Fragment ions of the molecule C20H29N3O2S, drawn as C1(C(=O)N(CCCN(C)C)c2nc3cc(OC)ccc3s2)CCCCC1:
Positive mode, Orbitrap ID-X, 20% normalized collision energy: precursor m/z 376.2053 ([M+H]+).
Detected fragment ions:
minor: m/z 83.0853 [C6H11+]
moderate: m/z 221.0745 [C11H13N2OS+]; 331.1476 [C18H23N2O2S+]
major: m/z 266.1323 [C13H20N3OS+]; 376.2054 [C20H30N3O2S+]
